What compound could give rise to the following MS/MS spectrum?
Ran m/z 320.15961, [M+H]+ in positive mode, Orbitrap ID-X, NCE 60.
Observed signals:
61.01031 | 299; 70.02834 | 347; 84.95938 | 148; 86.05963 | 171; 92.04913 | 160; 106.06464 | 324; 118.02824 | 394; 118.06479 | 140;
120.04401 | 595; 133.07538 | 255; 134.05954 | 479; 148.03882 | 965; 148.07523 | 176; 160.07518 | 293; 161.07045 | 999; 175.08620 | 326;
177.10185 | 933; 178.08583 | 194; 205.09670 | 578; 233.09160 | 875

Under [M+H]+, neutral M equals 320.15961 - 1.0073 = 319.1523 Da.
Q: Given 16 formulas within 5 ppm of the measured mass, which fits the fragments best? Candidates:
C10H22N7O3P +0.5 ppm, 60%
C9H18FN9O3 +2.1 ppm, 68%
C16H21N3O4 -2.7 ppm, 95%
The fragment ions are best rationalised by C16H21N3O4 (delta -2.7 ppm, RDBE 8).
Can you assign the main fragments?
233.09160 C12H13N2O3+, loss of morpholine (C4H9NO)
177.10185 C10H13N2O+, loss of C6H9NO3
161.07045 C9H9N2O+, loss of C7H13NO3
148.03882 C8H6NO2+, loss of C8H16N2O2
120.04401 C7H6NO+, loss of C9H16N2O3
Fragment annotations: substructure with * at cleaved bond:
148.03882 *C(=O)c1cc(N)cc(C(*)=O)c1
Annotated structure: 3,5-bis(4-morpholinylcarbonyl)phenylamine (C16H21N3O4), Nc1cc(C(=O)N2CCOCC2)cc(C(=O)N2CCOCC2)c1
Chemical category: Benzene and substituted derivatives / Benzoic acids and derivatives
